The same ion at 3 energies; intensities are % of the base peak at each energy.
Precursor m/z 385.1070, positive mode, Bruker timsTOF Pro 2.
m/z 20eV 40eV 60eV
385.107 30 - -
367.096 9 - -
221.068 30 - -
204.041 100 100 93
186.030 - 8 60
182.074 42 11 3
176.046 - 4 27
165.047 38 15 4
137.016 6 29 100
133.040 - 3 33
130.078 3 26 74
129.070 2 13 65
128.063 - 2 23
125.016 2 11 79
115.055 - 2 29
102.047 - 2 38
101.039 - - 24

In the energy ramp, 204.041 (C9H6N3O3+) starts as the base peak and 137.016 (C8H6Cl+) ends as it.
1. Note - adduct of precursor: [M+H]+
2. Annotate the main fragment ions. 221.068 C9H9N4O3+; 204.041 C9H6N3O3+; 186.030 C9H4N3O2+; 182.074 C10H13ClN+; 176.046 C8H6N3O2+; 165.047 C10H10Cl+; 137.016 C8H6Cl+; 130.078 C10H10+
3. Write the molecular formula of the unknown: C19H17ClN4O3
4. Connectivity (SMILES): Cc1cc(C(=O)NCC2(c3ccc(Cl)cc3)CC2)nc2nc(O)[nH]c(=O)c12
